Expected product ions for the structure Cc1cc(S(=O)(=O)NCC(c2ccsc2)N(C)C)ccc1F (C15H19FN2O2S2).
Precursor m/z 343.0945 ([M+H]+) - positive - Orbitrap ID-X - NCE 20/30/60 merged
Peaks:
125.0291 100 C6H7NS+
298.0365 59 C13H13FNO2S2+
137.0507 48
109.0445 37 C7H6F+
173.0067 27 C7H6FO2S+
343.0940 25 C15H20FN2O2S2+
46.0650 20 C2H8N+
80.0491 16
